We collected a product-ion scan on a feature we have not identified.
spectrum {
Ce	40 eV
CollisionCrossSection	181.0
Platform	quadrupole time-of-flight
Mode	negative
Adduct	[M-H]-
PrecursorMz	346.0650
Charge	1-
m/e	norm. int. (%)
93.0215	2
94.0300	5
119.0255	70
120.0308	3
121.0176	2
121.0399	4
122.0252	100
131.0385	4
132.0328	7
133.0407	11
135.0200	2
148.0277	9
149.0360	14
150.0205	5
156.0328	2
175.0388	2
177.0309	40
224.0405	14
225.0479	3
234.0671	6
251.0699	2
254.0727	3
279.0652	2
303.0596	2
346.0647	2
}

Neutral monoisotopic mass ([M-H]-): 346.0650 + 1.0073 = 347.0723 Da
103 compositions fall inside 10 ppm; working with C16H11F2N3O4 (+1.5 ppm; RDBE 12).
The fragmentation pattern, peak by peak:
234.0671 C14H8N3O-, loss of C2H2F2O3
224.0405 C10H6F2N2O2-, loss of C6H4NO2
122.0252 C6H4NO2-, loss of C10H6F2N2O2
119.0255 C6H3N2O-, loss of C10H7F2NO3
94.0300 C5H4NO-, loss of C11H6F2N2O3
Candidate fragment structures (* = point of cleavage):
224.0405 *Nc1cc(-c2ccc(OC(F)F)cc2)no1
122.0252 *C(=O)c1cc[nH]c(=O)c1
94.0300 *c1cc[nH]c(=O)c1
Thus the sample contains N-{3-[4-(difluoromethoxy)phenyl]-1,2-oxazol-5-yl}-2-oxo-1,2-dihydropyridine-4-carboxamide (C16H11F2N3O4), drawn as c1(-c2cc(NC(=O)c3cc[nH]c(=O)c3)on2)ccc(OC(F)F)cc1.
